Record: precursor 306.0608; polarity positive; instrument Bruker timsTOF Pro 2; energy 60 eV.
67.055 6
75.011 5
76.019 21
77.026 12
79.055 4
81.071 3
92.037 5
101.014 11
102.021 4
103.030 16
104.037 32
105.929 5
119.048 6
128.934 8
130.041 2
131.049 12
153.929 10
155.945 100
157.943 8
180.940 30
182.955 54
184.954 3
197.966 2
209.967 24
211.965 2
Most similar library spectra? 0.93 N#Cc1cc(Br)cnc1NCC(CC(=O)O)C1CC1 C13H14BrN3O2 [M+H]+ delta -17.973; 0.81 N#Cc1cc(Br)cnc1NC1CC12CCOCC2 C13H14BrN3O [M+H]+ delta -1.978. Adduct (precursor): [M+H]+. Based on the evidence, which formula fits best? C14H16BrN3. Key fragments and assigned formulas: 209.967 C7H5BrN3+; 182.955 C6H4BrN2+; 180.940 C6H2BrN2+; 155.945 C5H3BrN+; 104.037 C6H4N2+. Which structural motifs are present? nitrile, pyridine, aryl bromide. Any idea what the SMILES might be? N#Cc1cc(Br)cnc1N1CCC12CCCCC2.
